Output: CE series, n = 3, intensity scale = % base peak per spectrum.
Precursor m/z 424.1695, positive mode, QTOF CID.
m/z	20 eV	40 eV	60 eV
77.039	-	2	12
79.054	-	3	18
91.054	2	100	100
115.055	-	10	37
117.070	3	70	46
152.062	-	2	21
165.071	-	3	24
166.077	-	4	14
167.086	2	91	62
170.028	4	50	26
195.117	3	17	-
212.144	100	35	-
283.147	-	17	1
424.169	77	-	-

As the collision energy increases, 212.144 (C15H18N+) gives way to 91.054 (C7H7+) as the dominant ion.
{"adduct": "[M+H]+", "fragments": "212.144 C15H18N+; 195.117 C15H15+; 170.028 C7H8NO2S+; 167.086 C13H11+; 165.071 C13H9+; 117.070 C9H9+; 115.055 C9H7+; 91.054 C7H7+", "formula": "C23H25N3O3S", "smiles": "NS(=O)(=O)c1cccc(CNC(=O)NCCC(c2ccccc2)c2ccccc2)c1"}
